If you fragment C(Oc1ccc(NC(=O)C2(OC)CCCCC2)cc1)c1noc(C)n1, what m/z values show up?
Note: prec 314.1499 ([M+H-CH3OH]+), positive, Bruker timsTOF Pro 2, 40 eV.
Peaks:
81.071	999	C6H9+
109.066	490	C7H9O+
123.064	92
145.054	430	C9H7NO+
147.057	114	C8H7N2O+
147.079	160
148.041	111	C8H6NO2+
204.077	257	C10H10N3O2+
254.128	68
CCS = 181.6
